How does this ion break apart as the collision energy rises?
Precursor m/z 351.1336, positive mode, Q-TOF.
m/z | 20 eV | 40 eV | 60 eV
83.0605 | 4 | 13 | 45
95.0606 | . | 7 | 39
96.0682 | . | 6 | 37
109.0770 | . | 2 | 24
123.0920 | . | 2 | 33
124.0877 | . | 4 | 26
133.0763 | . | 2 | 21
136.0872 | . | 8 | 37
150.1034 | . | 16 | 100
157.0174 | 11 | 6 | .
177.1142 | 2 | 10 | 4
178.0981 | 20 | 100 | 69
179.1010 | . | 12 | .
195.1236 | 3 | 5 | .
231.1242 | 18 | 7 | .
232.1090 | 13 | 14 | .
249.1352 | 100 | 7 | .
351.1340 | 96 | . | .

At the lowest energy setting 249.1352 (C12H17N4O2+) is the base peak; at the highest, 150.1034 (C8H12N3+) is.
- Which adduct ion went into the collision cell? [M+H]+
- Top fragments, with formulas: 249.1352 C12H17N4O2+; 231.1242 C12H15N4O+; 178.0981 C9H12N3O+; 177.1142 C9H13N4+; 157.0174 C6H6ClN2O+; 150.1034 C8H12N3+; 136.0872 C7H10N3+; 133.0763 C8H9N2+
- What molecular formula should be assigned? C15H19ClN6O2
- Structural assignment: C1(=O)CCC(NC(=O)CCn2cc(Cl)cn2)C(c2nccn2C)N1
